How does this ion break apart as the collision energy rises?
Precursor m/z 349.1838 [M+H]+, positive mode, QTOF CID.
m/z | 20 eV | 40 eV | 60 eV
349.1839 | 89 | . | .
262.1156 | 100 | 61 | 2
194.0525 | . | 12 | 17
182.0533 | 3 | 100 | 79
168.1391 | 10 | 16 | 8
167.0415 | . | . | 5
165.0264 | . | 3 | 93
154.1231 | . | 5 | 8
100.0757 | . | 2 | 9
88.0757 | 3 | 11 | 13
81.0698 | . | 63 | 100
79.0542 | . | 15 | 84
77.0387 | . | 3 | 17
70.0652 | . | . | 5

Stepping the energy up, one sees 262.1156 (C14H14F2N3+) lose its lead to 81.0698 (C6H9+).
Determine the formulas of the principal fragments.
262.1156 C14H14F2N3+, 194.0525 C9H6F2N3+, 182.0533 C8H6F2N3+, 168.1391 C10H18NO+, 165.0264 C8H3F2N2+, 88.0757 C4H10NO+, 81.0698 C6H9+, 79.0542 C6H7+
Formula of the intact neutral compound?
C18H22F2N4O
Elucidated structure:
Fc1cc2ncnc(NCC3(N4CCOCC4)CCCC3)c2cc1F
